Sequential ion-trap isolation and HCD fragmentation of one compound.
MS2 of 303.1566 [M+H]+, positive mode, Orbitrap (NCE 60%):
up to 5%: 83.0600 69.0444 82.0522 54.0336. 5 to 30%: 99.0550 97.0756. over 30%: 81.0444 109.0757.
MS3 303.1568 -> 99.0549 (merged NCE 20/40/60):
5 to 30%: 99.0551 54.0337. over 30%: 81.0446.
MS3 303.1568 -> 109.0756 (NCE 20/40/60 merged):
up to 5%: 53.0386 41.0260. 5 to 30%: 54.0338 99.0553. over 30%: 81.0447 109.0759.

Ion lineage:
C14H19N6O2+ -(C8H10N4O2)-> C6H9N2+
Question: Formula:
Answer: C14H18N6O2
Question: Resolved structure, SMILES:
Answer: CCn1nccc1CN(CCO)c1ncnc2onc(C)c12
